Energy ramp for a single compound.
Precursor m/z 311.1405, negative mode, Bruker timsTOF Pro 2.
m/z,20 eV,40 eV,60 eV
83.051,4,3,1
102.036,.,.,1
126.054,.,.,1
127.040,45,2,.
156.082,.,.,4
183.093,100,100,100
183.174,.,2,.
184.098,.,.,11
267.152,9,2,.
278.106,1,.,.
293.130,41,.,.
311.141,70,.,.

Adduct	[M-H]-
Fragments	293.130 C18H17N2O2-, 183.093 C12H11N2-, 127.040 C6H7O3-
Formula	C18H20N2O3
Smiles	Cc1ccc(-c2ccncc2)cc1NC(=O)CC(C)(C)C(=O)O
Name	2,2-dimethyl-3-{[2-methyl-5-(pyridin-4-yl)phenyl]carbamoyl}propanoic acid
